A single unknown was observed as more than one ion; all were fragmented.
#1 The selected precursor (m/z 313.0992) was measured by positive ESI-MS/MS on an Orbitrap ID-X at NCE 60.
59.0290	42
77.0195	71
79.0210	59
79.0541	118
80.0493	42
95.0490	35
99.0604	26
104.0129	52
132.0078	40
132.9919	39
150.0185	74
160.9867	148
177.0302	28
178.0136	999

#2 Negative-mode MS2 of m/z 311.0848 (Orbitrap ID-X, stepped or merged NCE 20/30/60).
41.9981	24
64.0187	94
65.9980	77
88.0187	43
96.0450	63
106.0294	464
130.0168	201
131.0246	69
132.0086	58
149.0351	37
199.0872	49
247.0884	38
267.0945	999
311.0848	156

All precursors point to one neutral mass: 312.0919 from 313.0992 as [M+H]+; 312.0921 from 311.0848 as [M-H]-.
1. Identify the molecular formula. C14H14F2N2O4
2. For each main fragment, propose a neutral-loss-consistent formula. from the [M+H]+ precursor, 178.0136 C8H4NO4+, 160.9867 C8HO4+, 150.0185 C7H4NO3+, 79.0541 C6H7+, 77.0195 C3H3F2+
3. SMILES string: C=CCC(C)(NC(=O)c1cc2occ(C(=O)O)c2[nH]1)C(F)F
4. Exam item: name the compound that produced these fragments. 5-[(1,1-difluoro-2-methylpent-4-en-2-yl)carbamoyl]-4H-furo[3,2-b]pyrrole-3-carboxylic acid
